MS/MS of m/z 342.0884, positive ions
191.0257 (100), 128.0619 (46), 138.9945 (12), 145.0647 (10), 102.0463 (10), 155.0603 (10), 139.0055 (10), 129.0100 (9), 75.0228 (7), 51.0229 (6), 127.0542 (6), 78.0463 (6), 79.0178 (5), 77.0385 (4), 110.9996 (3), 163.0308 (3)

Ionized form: [M+H]+. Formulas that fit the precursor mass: C19H16ClNO3 (-2.2 ppm), C12H21ClFN3OS2 (+3.7 ppm), C11H21FN3O2PS2 (+4.2 ppm); 48 CHNOPSFCl formulas within 5 ppm. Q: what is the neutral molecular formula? C19H16ClNO3. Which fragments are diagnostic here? 77.0385 = phenyl. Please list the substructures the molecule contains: secondary amine, benzene ring, furan, aryl chloride. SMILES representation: Clc1cccc(-c2ccc(CNCc3ccc4c(c3)OCO4)o2)c1. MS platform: Orbitrap ID-X, MSn scans merged into one pseudo-MS2. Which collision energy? NCE 15/20/40/60 merged.
